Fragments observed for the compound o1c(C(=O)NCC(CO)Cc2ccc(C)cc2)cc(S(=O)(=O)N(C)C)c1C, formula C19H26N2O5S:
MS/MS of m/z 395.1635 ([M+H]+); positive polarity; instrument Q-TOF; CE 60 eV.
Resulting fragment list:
strong (>30%): 172.991 [C6H5O4S+] 130.078 [C10H10+] 105.070 [C8H9+]
medium (5-30%): 216.033 [C8H10NO4S+] 145.102 [C11H13+] 129.070 [C10H9+] 125.024 117.070 [C9H9+]
Collision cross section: 194.9
